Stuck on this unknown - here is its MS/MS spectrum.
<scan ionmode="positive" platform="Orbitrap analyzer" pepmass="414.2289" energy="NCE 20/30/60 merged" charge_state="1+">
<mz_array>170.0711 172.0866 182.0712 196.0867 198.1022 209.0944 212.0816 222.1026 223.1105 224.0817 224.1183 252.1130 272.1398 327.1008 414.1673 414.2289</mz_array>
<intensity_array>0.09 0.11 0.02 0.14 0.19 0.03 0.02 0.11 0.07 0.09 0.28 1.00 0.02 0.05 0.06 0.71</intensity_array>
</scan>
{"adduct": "[M+H]+", "neutral_mass": "413.2216", "precursor_ion": "C25H28N5O+", "fragments": "252.1130 C15H14N3O+; 224.1183 C14H14N3+; 224.0817 C13H10N3O+; 222.1026 C14H12N3+; 209.0944 C13H11N3+; 198.1022 C12H12N3+; 196.0867 C12H10N3+; 170.0711 C10H8N3+", "formula": "C25H27N5O", "rdbe": "15", "groups": "amide; aniline nitrogen; benzene ring; piperazine; pyrrolidine", "smiles": "O=C(c1cccc(-c2nccnc2N2CCCC2)c1)N1CCN(c2ccccc2)CC1", "name": "2-[3-(4-PHENYLPIPERAZINE-1-CARBONYL)PHENYL]-3-(PYRROLIDIN-1-YL)PYRAZINE"}
